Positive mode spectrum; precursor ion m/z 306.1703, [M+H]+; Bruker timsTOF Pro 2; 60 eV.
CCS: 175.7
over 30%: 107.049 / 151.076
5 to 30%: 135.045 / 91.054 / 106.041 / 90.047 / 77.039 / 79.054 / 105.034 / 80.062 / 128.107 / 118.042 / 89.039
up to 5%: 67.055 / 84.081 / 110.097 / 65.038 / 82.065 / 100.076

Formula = C17H23NO4
Smiles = C1COC2CCCC2N1C(=O)Cc1ccc(OC)c(OC)c1
